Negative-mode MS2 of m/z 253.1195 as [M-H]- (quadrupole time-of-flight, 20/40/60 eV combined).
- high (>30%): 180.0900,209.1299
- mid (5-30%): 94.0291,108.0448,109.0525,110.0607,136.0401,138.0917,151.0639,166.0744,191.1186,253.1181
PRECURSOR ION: C12H17N2O4-
NEUTRAL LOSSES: CO2 (carbon dioxide) to 209.1299
FORMULA: C12H18N2O4
GROUPS: carboxylic acid, amide
SMILES: CCCN(CC(=O)O)C(=O)c1c(CC)noc1C
NAME: 2-[1-(3-ethyl-5-methyl-1,2-oxazol-4-yl)-N-propylformamido]acetic acid
